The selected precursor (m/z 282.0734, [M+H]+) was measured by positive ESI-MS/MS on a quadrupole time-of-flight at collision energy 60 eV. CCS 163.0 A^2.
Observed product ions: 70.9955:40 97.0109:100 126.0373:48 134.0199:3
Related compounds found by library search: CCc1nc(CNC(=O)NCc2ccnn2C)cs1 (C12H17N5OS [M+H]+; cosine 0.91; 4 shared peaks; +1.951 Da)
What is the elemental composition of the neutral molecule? C12H15N3OS2
Major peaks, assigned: 126.0373 C6H8NS+, 97.0109 C5H5S+
Structural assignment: CCc1nc(CNC(=O)NCc2ccsc2)cs1
